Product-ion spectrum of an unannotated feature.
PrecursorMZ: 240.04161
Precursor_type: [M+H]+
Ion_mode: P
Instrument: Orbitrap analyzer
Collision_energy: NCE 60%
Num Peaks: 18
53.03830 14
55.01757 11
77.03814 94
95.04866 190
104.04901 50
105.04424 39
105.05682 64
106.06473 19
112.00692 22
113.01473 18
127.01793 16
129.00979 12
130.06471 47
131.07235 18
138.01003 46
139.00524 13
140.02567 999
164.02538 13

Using [M+H]+, the arithmetic 240.04161 - 1.0073 gives 239.0343 Da for M.
Formula: C11H10ClNO3, -2.5 ppm, RDBE 7 (one of 9 candidates at 5 ppm).
Fragment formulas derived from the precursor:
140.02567 C7H7ClN+, loss of C4H4O3
130.06471 C9H8N+, loss of C2H3ClO3
105.05682 C7H7N+, loss of C4H4ClO3
104.04901 C7H6N+, loss of C4H5ClO3
77.03814 C6H5+, loss of C5H6ClNO3; phenyl
Fragmentation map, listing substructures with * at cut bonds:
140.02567 *CN(*)c1ccccc1Cl
77.03814 *c1ccccc1*
Correct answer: O=C(O)C1CC(=O)N(c2ccccc2Cl)C1 with formula C11H10ClNO3
